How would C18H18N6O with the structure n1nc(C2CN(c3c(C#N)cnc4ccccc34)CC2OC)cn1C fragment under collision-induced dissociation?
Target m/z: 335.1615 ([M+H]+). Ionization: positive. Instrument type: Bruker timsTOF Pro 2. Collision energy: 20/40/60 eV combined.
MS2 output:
94.0656 38
154.0530 113 C10H6N2+
155.0603 69 C10H7N2+
181.0645 234
182.0715 386 C11H8N3+
208.0872 42 C13H10N3+
232.0848 47
233.0864 118
234.0985 93
335.1623 999 C18H19N6O+
